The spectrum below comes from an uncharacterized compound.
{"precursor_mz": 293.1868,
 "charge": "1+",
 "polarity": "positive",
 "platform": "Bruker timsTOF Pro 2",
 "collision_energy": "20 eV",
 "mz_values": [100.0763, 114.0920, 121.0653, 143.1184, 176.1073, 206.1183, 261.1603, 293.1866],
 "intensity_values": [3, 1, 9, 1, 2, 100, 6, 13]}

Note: [M+H]+ assumed; M = 293.1868 - 1.0073 = 292.1795 Da.
We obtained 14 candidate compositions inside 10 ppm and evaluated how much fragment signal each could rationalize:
C16H24N2O3 +2.8 ppm, 100%
C10H25N6O2P +6.4 ppm, 92%
C9H21FN8O2 +8.1 ppm, 92%
Consensus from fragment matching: C16H24N2O3 (+2.8 ppm error, RDBE 6).
Assign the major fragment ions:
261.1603 C15H21N2O2+, loss of methanol (CH4O)
206.1183 C12H16NO2+, loss of morpholine (C4H9NO)
121.0653 C8H9O+, loss of C8H16N2O2
100.0763 C5H10NO+, loss of C11H15NO2; methylene-morpholinium
Substructure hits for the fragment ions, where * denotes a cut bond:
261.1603 *C(C(=O)N(C)CCN1CCOCC1)c1ccccc1
206.1183 *CCN(C)C(=O)C(OC)c1ccccc1
121.0653 *C(OC)c1ccccc1
100.0763 *CN1CCOCC1
Final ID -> COC(C(=O)N(C)CCN1CCOCC1)c1ccccc1 | C16H24N2O3
